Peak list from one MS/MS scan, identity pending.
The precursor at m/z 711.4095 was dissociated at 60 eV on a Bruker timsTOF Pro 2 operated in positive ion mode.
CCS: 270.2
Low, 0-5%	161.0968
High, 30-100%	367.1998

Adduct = [2M+Na]+
Formula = C20H28N2O3
Smiles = C1(N(C)C(=O)c2ccccc2NC(=O)C2CCOCC2)CCCCC1
Name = N-{2-[cyclohexyl(methyl)carbamoyl]phenyl}oxane-4-carboxamide
